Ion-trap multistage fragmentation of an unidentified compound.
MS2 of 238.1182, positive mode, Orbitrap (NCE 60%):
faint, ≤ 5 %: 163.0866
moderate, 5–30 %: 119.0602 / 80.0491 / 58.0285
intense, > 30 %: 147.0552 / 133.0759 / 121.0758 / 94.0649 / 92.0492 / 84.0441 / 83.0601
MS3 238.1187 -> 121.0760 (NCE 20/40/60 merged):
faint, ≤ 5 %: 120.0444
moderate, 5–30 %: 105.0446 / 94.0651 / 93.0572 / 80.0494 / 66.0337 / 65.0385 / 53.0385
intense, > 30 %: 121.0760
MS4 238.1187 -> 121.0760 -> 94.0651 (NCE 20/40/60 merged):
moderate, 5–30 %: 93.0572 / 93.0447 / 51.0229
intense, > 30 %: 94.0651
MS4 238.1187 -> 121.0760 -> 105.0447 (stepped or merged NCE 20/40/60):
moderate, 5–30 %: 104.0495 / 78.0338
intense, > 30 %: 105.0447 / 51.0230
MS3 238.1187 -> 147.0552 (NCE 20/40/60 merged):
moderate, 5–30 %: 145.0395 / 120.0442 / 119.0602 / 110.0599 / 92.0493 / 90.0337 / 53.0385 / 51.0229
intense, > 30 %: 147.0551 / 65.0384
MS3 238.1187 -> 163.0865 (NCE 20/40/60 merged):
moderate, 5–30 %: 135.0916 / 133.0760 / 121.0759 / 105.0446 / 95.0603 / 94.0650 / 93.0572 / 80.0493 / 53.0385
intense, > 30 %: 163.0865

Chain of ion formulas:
C11H16N3O3+ -(C4H7NO3)-> C7H9N2+ -(CHN)-> C6H8N+
C11H16N3O3+ -(C4H7NO3)-> C7H9N2+ -(CH4)-> C6H5N2+
C11H16N3O3+ -(C3H9NO2)-> C8H7N2O+
C11H16N3O3+ -(C2H5NO2)-> C9H11N2O+
1. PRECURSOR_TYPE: [M+H]+
2. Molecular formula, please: C11H15N3O3
3. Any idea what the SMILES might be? CN1C(=O)CCC(C(=O)O)C1c1ccnn1C
